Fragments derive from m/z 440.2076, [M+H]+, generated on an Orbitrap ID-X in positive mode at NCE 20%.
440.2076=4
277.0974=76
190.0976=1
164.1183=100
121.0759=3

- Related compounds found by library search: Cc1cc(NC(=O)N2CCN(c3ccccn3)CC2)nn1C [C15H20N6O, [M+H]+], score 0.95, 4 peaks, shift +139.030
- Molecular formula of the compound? C26H25N5O2
- Which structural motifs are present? amide, benzene ring, pyridine, indole, piperazine
- Which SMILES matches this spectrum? Cc1cccc(C(=O)Nc2c(C(=O)N3CCN(c4ccccn4)CC3)[nH]c3ccccc23)c1
